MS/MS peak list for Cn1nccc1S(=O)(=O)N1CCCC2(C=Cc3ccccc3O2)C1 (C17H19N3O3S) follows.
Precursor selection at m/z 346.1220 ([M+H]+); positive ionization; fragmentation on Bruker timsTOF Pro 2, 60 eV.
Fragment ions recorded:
Mass = 77.0392 79.0549 81.0454 82.0656 91.0548 97.0401 103.0547 107.0497 115.0547 117.0703 127.0547 128.0615 129.0700 131.0496 144.0573 144.0811 145.0646 157.0649 158.0720 172.0760
rel. int. = 0.34 0.18 0.18 0.29 0.19 0.23 0.19 0.66 0.40 0.30 0.63 0.42 0.32 1.00 0.33 0.22 0.44 0.37 0.28 0.63
CCS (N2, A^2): 173.6
